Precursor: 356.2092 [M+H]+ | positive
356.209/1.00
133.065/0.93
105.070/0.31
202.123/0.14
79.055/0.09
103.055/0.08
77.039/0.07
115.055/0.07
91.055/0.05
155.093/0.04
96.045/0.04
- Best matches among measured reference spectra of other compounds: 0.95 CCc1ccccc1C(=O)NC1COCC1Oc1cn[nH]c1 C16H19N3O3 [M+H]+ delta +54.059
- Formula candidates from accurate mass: C18H30ClN3O2 (-2.1 ppm), C19H25N5O2 (+3.1 ppm), C24H25N3 (-8.2 ppm); 33 CHNOPSFCl formulas within 10 ppm
- Which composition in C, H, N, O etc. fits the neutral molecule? C19H25N5O2
- Identify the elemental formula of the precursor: C19H26N5O2+
- Diagnostic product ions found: 91.055 = benzyl/tropylium; 77.039 = phenyl
- Annotated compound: 2-amino-6-({[1-(2-ethylbenzoyl)pyrrolidin-3-yl](methyl)amino}methyl)-3,4-dihydropyrimidin-4-one
- Translate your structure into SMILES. CCc1ccccc1C(=O)N1CCC(N(C)Cc2cc(=O)[nH]c(N)n2)C1
- Instrument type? Bruker timsTOF Pro 2
- CE: stepped 20/40/60 eV
- CCS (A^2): 181.8
